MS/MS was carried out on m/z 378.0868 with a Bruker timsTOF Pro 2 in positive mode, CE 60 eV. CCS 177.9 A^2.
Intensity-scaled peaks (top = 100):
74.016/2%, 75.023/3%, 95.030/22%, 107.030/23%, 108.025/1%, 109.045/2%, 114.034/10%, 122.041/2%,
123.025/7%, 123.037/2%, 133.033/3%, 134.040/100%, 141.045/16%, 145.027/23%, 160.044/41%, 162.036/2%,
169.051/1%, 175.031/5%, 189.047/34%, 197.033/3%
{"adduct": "[M+H]+", "neutral_mass": "377.0787", "formula": "C18H11F4N3O2", "precursor_ion": "C18H12F4N3O2+", "groups": "amide; benzene ring; trifluoromethyl; aryl fluoride", "smiles": "O=C(Nc1ccccc1C(F)(F)F)c1nn(-c2ccc(F)cc2)ccc1=O"}
